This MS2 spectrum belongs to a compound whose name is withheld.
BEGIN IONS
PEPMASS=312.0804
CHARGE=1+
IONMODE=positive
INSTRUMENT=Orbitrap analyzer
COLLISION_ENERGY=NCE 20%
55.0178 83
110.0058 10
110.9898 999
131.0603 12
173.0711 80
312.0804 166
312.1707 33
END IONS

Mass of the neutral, [M+H]+ basis: 312.0804 - 1.0073 = 311.0731 Da
Formula: C16H13N3O2S, +0.9 ppm, RDBE 12 (one of 31 candidates at 5 ppm).
Peak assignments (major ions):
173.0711 C10H9N2O+, loss of C6H5NOS
110.9898 C5H3OS+, loss of C11H11N3O
55.0178 C3H3O+, loss of C13H11N3OS
Verdict: O=C(c1cccs1)N1CC(c2nc(-c3ccccc3)no2)C1 (formula C16H13N3O2S).
